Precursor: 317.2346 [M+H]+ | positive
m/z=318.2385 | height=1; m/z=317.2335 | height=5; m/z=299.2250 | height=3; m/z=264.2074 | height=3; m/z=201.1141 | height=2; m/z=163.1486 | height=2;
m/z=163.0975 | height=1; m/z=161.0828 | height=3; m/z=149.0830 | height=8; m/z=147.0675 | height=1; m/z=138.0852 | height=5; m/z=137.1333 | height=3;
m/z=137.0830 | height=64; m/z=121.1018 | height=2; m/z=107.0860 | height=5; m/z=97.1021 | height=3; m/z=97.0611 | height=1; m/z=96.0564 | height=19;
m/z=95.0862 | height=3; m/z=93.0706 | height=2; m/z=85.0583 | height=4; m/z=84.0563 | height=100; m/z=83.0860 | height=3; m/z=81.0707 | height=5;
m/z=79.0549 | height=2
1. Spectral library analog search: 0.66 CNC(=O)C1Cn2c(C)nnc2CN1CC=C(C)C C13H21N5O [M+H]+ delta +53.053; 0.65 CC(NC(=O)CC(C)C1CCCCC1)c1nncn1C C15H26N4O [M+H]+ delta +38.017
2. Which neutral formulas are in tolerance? C16H33N2O2P (-2.0 ppm), C17H33ClN2O (-2.6 ppm), C18H28N4O (+3.2 ppm), C13H28F4N4 (+7.3 ppm), C15H32N4OS (-7.5 ppm); 10 CHNOPSFCl formulas within 10 ppm
3. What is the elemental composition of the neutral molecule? C18H28N4O
4. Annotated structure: CC(C)(C)C1CCC(CC(=O)Nc2ccn(CCC#N)n2)CC1
5. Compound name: 2-(4-tert-butylcyclohexyl)-N-[1-(2-cyanoethyl)-1H-pyrazol-3-yl]acetamide
6. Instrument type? Bruker timsTOF Pro 2
7. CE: 40 eV
8. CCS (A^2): 190.2
